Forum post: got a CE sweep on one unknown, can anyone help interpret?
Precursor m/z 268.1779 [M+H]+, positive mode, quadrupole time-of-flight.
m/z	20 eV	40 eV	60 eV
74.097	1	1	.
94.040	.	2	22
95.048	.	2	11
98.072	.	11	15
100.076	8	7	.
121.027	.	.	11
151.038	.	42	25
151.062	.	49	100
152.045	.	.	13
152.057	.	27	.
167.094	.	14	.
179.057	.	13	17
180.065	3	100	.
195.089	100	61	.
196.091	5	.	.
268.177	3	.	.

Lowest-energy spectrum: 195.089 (C8H11N4O2+) on top. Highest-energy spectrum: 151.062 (C6H7N4O+) on top.
Formula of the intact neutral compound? C12H21N5O2. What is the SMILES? CCN(CC)C(=O)Nc1c(OC)ncnc1N(C)C. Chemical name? 1-[4-(dimethylamino)-6-methoxypyrimidin-5-yl]-3,3-diethylurea.
